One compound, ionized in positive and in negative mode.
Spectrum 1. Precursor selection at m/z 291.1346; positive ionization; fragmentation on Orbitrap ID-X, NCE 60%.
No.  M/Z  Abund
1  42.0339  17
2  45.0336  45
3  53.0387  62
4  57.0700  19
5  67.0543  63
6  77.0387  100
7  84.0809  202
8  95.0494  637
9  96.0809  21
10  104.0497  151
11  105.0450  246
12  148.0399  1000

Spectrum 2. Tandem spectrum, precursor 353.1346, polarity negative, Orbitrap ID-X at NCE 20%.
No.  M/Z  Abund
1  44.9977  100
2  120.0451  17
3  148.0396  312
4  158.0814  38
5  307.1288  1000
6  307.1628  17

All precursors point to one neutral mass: 308.1379 from 291.1346 as [M+H-H2O]+, 308.1364 from 353.1346 as [M+HCOO]-.
- Which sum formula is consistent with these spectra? C15H20N2O5
- Main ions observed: from the [M+HCOO]- precursor, 307.1288 C15H19N2O5-, 158.0814 C7H12NO3-, 148.0396 C8H6NO2-
- Resolved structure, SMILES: COCCC(C)(O)CNC(=O)Cn1c(=O)oc2ccccc21
